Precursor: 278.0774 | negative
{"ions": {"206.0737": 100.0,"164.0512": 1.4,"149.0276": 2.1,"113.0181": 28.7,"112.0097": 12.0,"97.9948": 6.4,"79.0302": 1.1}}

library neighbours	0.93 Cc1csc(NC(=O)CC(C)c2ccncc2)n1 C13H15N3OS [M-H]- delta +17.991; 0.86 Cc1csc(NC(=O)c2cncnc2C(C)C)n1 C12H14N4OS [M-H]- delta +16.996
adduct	[M-H]-
neutral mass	279.0842
formula	C13H14FN3OS
fragments	113.0181 C4H5N2S-, 112.0097 C4H4N2S-, 97.9948 C3H2N2S-
smiles	C(=O)(CN(C)c1ccc(F)cc1)Nc1nc(C)cs1
instrument	Bruker timsTOF Pro 2
collision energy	40 eV
